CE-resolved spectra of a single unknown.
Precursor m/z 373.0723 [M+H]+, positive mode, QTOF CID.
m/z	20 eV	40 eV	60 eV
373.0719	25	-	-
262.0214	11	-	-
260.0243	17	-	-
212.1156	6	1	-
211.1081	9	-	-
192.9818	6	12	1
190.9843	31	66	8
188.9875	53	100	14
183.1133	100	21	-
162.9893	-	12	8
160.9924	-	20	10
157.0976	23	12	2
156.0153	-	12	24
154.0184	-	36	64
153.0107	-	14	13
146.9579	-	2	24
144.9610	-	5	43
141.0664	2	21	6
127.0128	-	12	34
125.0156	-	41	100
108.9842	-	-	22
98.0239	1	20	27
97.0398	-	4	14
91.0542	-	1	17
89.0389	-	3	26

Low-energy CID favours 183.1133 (C9H15N2O2+), whereas high-energy CID favours 125.0156 (C7H6Cl+).
Fragments	260.0243 C11H12Cl2NO2+; 188.9875 C8H7Cl2O+; 183.1133 C9H15N2O2+; 160.9924 C7H7Cl2+; 157.0976 C7H13N2O2+; 153.0107 C8H6ClO+; 144.9610 C6H3Cl2+; 141.0664 C6H9N2O2+
Formula	C16H18Cl2N2O4
Smiles	CC(Oc1ccc(Cl)cc1Cl)C(=O)NC1CC(=O)N(C(C)C)C1=O
